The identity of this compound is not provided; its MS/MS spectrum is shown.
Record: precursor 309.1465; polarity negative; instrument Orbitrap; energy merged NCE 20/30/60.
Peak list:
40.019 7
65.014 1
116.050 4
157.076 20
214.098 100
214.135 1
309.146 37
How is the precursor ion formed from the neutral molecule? [M-H]-
Label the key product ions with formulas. 214.098 C12H12N3O-, 157.076 C10H9N2-, 40.019 C2H2N-
Formula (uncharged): C16H18N6O
Predicted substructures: amide, benzene ring, pyrazole
Tentative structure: Cc1ccc(-c2cc(C(=O)N(C)Cc3n[nH]c(C)n3)[nH]n2)cc1
